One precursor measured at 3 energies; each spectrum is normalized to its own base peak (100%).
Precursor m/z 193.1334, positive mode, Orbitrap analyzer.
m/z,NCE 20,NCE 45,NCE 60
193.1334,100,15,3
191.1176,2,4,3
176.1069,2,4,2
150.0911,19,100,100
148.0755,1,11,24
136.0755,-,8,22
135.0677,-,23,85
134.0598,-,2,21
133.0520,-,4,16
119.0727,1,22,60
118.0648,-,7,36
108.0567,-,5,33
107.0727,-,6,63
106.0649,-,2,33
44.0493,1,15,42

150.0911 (C9H12NO+) becomes the base peak at high energy, while 193.1334 (C11H17N2O+) holds that role at low energy.
{"adduct": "[M+H]+", "formula": "C11H16N2O", "name": "1-(3-Methoxyphenyl)piperazine", "smiles": "COc1cccc(N2CCNCC2)c1"}
